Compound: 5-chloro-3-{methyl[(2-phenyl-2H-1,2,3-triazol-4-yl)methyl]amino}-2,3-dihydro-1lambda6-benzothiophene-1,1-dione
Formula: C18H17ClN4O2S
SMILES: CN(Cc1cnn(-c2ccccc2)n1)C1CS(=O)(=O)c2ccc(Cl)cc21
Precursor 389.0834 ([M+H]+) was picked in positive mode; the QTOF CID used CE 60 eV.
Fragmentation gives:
peak;Mass;Relative intensity [%];Annotation
1;158.0721;20;C9H8N3+
2;103.0550;100;C8H7+
3;102.0472;3;C8H6+
4;91.0423;3;
5;77.0389;24;C6H5+
Collision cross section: 189.4
